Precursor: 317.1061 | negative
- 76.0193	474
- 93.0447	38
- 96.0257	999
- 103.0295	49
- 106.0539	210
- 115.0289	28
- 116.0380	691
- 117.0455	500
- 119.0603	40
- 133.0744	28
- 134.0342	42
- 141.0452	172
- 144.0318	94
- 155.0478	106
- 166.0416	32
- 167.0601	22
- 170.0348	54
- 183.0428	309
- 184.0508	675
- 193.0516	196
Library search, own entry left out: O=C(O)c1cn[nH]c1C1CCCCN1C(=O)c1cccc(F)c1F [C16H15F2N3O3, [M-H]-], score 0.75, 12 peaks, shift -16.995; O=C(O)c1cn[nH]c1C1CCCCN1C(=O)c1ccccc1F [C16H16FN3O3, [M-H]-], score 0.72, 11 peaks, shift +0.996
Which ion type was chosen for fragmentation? [M-H]-
Formula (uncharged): C15H15FN4O3
Main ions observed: 184.0508 C10H6N3O-, 117.0455 C7H5N2-, 116.0380 C7H4N2-, 96.0257 C5H3FN-, 76.0193 C5H2N-
What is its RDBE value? 10
Structural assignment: C1CCN(C(=O)c2ccncc2F)C(c2[nH]ncc2C(=O)O)C1
Title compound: 5-[1-(3-fluoropyridine-4-carbonyl)piperidin-2-yl]-1H-pyrazole-4-carboxylic acid
Which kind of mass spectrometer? Bruker timsTOF Pro 2
CE: 60 eV
Collision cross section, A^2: 166.5
